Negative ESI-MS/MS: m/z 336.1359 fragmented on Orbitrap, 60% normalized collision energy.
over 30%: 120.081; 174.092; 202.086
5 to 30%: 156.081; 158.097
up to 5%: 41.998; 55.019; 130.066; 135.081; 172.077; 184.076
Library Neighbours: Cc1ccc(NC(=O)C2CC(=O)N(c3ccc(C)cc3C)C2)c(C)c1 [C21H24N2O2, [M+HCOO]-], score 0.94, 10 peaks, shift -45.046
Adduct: [M+Cl]-
Formula: C18H23NO3
Fragments: 202.086 C12H12NO2-; 174.092 C11H12NO-; 120.081 C8H10N-
Diagnostic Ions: 41.998 = cyanate
Smiles: Cc1ccc(C)c(NC(=O)C2CC(=O)OC23CCCCC3)c1
Name: N-(2,5-dimethylphenyl)-2-oxo-1-oxaspiro[4.5]decane-4-carboxamide
